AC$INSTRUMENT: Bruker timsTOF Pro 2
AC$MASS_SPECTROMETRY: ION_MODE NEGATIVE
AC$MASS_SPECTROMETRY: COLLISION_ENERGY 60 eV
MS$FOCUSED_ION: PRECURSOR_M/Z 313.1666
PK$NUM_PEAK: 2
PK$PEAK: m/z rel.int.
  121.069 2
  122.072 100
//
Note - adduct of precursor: [M-H]-. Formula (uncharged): C17H22N4O2. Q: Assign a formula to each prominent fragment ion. 122.072 C6H8N3-. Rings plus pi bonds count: 9. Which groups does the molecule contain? amide, benzene ring. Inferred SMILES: Cc1n[nH]c(C2CCC(CNC(=O)Cc3ccccc3C)O2)n1. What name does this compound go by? N-{[(2R,5S)-5-(3-methyl-1H-1,2,4-triazol-5-yl)oxolan-2-yl]methyl}-2-(2-methylphenyl)acetamide.
